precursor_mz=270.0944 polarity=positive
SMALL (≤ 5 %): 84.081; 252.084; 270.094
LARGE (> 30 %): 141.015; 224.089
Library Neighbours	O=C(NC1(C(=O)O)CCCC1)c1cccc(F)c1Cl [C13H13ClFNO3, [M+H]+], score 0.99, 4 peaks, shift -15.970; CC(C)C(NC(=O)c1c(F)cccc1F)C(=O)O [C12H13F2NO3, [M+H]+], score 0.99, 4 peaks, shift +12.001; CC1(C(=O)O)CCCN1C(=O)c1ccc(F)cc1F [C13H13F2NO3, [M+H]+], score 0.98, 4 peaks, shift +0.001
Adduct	[M+H]+
Neutral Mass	269.0863
Formula	C13H13F2NO3
Fragments	224.089 C12H12F2NO+, 141.015 C7H3F2O+, 84.081 C5H10N+
Smiles	C(=O)(c1cc(F)ccc1F)N1CCCCC1C(=O)O
Instrument	Bruker timsTOF Pro 2
Collision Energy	20 eV
Ccs	153.3
